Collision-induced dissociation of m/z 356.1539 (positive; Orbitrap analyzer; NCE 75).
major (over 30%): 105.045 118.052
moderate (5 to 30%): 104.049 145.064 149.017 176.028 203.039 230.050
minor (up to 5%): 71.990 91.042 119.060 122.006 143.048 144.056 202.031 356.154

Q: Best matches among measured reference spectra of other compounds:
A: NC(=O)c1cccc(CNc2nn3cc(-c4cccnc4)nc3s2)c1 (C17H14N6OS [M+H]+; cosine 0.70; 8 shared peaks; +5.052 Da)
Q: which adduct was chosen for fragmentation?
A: [M+H]+
Q: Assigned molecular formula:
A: C18H21N5OS
Q: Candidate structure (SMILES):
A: c1cncc(-c2cn3nc(N4CCOC5(CCCCC5)C4)sc3n2)c1
